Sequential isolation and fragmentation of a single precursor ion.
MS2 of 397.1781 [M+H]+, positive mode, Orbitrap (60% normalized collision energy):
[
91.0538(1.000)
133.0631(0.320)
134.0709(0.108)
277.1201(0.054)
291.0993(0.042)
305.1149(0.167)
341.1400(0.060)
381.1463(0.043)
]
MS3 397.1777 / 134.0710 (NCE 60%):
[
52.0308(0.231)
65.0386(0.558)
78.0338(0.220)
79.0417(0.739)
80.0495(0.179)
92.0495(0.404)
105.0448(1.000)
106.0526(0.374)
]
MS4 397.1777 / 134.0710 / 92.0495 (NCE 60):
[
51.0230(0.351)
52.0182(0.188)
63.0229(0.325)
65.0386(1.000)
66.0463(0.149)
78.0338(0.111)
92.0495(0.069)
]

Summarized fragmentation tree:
C23H21N6O+, minus C16H13N3O gives C7H8N3+, minus CH2N2 gives C6H6N+
Which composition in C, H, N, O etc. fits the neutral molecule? C23H20N6O
Which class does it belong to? Organoheterocyclic compounds > Diazanaphthalenes > Benzodiazines
Propose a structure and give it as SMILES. COc1cccc2c(NCc3ccccc3)nc(-n3c(N)nc4ccccc43)nc12
